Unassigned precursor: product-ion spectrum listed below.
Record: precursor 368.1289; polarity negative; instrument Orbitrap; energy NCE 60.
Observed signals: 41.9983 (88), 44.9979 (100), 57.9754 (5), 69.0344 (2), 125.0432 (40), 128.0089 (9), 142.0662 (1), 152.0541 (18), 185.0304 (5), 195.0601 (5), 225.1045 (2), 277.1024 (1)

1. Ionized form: [M+HCOO]-
2. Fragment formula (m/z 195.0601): C9H11N2OS-
3. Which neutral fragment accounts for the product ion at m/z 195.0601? C7H11NO4
4. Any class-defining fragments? 41.9983 = cyanate
5. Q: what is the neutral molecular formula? C15H21N3O3S
6. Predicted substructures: amide, alcohol, piperidine, thiazole
7. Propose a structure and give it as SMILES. NC(=O)C1(O)CCN(C(=O)c2scnc2C2CCCC2)CC1
8. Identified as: 1-(4-cyclopentyl-1,3-thiazole-5-carbonyl)-4-hydroxypiperidine-4-carboxamide
